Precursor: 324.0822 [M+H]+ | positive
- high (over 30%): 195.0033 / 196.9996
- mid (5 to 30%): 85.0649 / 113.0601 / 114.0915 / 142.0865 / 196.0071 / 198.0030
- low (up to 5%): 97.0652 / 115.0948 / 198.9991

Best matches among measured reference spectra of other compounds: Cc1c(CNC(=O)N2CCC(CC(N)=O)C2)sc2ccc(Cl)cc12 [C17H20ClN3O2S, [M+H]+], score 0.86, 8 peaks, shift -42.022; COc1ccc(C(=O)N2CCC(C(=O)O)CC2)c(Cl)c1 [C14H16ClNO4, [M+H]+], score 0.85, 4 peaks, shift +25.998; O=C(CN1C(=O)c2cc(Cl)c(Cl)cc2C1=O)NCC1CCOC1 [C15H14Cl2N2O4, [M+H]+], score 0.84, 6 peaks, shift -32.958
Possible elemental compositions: C16H18ClNO2S (+0.8 ppm), C15H7F2N7 (+5.6 ppm), C11H18NO8P (-6.4 ppm); 76 CHNOPSFCl formulas within 10 ppm
Molecular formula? C16H18ClNO2S
Exercise: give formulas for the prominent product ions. 195.0033 C10H8ClS+, 142.0865 C7H12NO2+, 114.0915 C6H12NO+, 113.0601 C6H9O2+, 85.0649 C5H9O+
Substructures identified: amide; benzene ring; thiophene; aryl chloride
SMILES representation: Cc1c(CNC(=O)C2CCOCC2)sc2ccc(Cl)cc12
Instrument: Bruker timsTOF Pro 2
CE: 20 eV
Collision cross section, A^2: 179.4
